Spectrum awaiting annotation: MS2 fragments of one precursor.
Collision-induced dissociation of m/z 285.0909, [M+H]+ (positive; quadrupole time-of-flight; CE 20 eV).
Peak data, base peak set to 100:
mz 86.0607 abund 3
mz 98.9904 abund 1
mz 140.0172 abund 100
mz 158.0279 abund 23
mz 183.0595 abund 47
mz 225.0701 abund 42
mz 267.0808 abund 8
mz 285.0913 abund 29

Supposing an [M+H]+ ion, M works out to 285.0909 - 1.0073 = 284.0836 Da.
43 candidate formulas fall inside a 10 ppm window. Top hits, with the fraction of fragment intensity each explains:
C12H16N2O4S +1.9 ppm, 100%
C10H13FN6OS -6.8 ppm, 78%
C12H17ClN4S -9.2 ppm, 66%
C12H16N2O4S (+1.9 ppm, RDBE 6) gives the best fit to the product ions.
Annotated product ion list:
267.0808 C12H15N2O3S+, loss of water (H2O)
225.0701 C10H13N2O2S+, loss of acetic acid (C2H4O2)
183.0595 C8H11N2OS+, loss of C4H6O3
140.0172 C6H6NOS+, loss of C6H11NO3
So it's Cc1nc(C(=O)N2CCOCC2CC(=O)O)c(C)s1, which fits C12H16N2O4S.
